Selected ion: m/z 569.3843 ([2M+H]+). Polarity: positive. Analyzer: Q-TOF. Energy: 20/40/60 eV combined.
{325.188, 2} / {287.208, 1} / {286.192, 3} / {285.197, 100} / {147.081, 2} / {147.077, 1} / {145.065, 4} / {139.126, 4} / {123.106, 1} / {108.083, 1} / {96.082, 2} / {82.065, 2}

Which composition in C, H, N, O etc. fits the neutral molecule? C18H24N2O. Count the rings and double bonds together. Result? 8. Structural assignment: C(=O)(c1cccc2c1CCC2)N1CCCC2(CCNC2)C1.
